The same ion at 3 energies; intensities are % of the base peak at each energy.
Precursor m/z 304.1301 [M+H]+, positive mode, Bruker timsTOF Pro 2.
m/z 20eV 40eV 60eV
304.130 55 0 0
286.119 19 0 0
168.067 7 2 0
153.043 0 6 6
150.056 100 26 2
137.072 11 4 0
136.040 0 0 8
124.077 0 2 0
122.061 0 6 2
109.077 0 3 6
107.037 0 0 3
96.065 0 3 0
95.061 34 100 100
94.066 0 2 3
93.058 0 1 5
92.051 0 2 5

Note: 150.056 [C8H8NO2+] is the top peak at low CE, replaced by 95.061 [C5H7N2+] once the energy is high.
Fragments	286.119 C15H16N3O3+, 150.056 C8H8NO2+, 137.072 C7H9N2O+, 95.061 C5H7N2+
Formula	C15H17N3O4
Smiles	n1cc(CCC(=O)Nc2ccc(C(=O)O)cc2OC)cn1C
